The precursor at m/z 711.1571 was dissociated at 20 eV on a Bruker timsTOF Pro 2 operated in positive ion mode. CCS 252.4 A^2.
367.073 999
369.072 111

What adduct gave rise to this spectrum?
[2M+Na]+
So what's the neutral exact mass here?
344.0831
Provide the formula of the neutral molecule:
C17H16N2O4S
How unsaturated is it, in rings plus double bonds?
11
